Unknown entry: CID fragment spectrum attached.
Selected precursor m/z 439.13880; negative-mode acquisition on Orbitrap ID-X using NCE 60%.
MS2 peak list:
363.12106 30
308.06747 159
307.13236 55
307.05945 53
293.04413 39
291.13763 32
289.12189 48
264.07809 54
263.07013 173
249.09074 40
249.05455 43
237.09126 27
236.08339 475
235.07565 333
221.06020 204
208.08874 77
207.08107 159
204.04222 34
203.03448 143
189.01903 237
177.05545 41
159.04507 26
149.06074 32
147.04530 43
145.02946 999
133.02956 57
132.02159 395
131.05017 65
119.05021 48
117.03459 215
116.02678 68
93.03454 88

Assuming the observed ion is [M-H]-, M is 439.13880 + 1.0073 = 440.1461 Da.
Formula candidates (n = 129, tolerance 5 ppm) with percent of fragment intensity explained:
C18H25N4O7P 0.0 ppm, 96%
C25H25FO4S +0.7 ppm, 100%
C18H25FN6O2S2 -0.8 ppm, 97%
C17H21FN6O7 +1.1 ppm, 94%
C24H24O8 -2.4 ppm, 100%
Result: C24H24O8 (-2.4 ppm, RDBE 13). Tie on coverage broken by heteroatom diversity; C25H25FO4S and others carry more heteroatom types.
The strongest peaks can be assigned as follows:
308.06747 C18H12O5-, loss of C6H11O3
263.07013 C17H11O3-, loss of C7H12O5
207.08107 C15H11O-, loss of C9H12O7
189.01903 C10H5O4-, loss of C14H18O4
145.02946 C9H5O2-, loss of C15H18O6
132.02159 C8H4O2-, loss of C16H19O6
117.03459 C8H5O-, loss of C16H18O7
Biosynthetic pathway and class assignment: Shikimates and Phenylpropanoids > Lignans > Neolignans
Organism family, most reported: Trichocomaceae
The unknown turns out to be Butyrolactone III; its formula is C24H24O8 and its SMILES is COC(=O)C1(Cc2ccc(O)c(CC3OC3(C)C)c2)OC(=O)C(O)=C1c1ccc(O)cc1.
Stereo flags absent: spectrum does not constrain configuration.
